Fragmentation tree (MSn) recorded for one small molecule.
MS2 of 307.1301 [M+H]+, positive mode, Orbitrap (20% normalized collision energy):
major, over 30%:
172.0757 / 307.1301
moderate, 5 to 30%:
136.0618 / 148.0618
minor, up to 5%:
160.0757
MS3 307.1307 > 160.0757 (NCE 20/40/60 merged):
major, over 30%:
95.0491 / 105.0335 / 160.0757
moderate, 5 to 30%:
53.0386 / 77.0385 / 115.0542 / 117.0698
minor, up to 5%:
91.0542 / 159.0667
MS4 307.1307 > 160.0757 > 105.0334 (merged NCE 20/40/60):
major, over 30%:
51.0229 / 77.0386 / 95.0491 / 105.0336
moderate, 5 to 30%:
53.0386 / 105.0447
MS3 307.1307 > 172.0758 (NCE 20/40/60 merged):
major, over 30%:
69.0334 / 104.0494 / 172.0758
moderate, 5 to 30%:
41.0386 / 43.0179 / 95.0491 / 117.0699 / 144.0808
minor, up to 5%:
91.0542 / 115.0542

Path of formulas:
C16H15N6O+ -(C6H5N5)-> C10H10NO+ -(C3H5N)-> C7H5O+
C16H15N6O+ -(C5H5N5)-> C11H10NO+
Determine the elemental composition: C16H14N6O
Best-matching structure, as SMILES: c1ccc(-c2nc(CCNc3ncnc4[nH]ncc34)co2)cc1
